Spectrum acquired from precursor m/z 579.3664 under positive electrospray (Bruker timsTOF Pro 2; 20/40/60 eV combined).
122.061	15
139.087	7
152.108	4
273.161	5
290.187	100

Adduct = [2M+H]+
Formula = C16H23N3O2
Fragments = 290.187 C16H24N3O2+, 273.161 C16H21N2O2+, 152.108 C9H14NO+, 139.087 C7H11N2O+, 122.061 C7H8NO+
Name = 6-amino-N-[(5-methyl-2-oxo-1,2-dihydropyridin-3-yl)methyl]spiro[2.5]octane-1-carboxamide
Smiles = Cc1c[nH]c(=O)c(CNC(=O)C2CC23CCC(N)CC3)c1
